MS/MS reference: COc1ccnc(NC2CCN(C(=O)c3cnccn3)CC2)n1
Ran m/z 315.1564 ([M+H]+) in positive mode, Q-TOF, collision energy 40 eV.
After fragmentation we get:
peak	m/z	intensidad
1	235.120	22
2	232.084	64
3	214.074	23
4	190.098	126
5	164.083	64
6	161.072	34
7	138.067	37
8	136.052	454
9	126.067	240
10	110.061	174
11	109.040	85
12	107.025	852
13	97.041	22
14	82.067	48
15	81.046	47
16	79.030	1000
